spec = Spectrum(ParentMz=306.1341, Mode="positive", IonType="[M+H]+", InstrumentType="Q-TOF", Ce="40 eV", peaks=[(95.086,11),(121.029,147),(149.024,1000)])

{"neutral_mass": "305.1263", "candidate_formulas": "C16H19NO5 (+1.6 ppm), C14H21F2NO2S (+2.4 ppm), C17H15N5O (-2.7 ppm), C17H20FNOS (+6.1 ppm); 30 CHNOPSFCl formulas within 10 ppm", "formula": "C16H19NO5", "fragments": "149.024 C8H5O3+, 121.029 C7H5O2+", "smiles": "O=C(O)CCC1CCCN(C(=O)c2ccc3c(c2)OCO3)C1"}
